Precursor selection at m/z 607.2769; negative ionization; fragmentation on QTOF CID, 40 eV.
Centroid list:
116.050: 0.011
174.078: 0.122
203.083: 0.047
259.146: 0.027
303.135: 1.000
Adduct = [2M-H]-
Fragments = 303.135 C16H19N2O4-; 203.083 C11H11N2O2-; 174.078 C7H12NO4-
Formula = C16H20N2O4
Smiles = CC(C)OCC(=O)NC(Cc1c[nH]c2ccccc12)C(=O)O
